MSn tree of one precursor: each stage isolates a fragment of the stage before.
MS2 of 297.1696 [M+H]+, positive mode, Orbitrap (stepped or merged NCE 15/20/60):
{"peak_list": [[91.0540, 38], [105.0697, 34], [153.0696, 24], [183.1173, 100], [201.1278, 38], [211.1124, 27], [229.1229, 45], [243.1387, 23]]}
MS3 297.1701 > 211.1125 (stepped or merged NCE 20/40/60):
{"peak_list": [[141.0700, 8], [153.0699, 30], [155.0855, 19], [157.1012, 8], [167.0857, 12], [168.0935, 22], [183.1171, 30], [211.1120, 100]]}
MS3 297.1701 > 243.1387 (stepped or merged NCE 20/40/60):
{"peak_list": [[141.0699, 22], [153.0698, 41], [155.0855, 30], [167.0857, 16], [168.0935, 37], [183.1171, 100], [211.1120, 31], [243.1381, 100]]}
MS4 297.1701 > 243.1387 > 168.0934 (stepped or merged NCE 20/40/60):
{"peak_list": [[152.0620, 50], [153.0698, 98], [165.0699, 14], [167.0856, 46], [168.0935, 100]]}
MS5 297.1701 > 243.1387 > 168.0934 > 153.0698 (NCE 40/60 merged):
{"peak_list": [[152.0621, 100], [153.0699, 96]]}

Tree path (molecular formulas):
C16H25O5+ -(CH10O4)-> C15H15O+
C16H25O5+ -(H6O3)-> C16H19O2+ -(C3H7O2)-> C13H12+ -(CH3)-> C12H9+
Which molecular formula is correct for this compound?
C16H24O5
What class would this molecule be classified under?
Sesquiterpenoids
Natural-product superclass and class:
Terpenoids > Sesquiterpenoids > Elemane sesquiterpenoids
Connectivity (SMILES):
C=CC1(C)CC(O)C(C(=C)C(=O)OC)C(O)C1C(=C)CO
What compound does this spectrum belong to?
METHYL 2-[4-ETHENYL-2,6-DIHYDROXY-3-(3-HYDROXYPROP-1-EN-2-YL)-4-METHYLCYCLOHEXYL]PROP-2-ENOATE
What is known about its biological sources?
Centaurea aspera
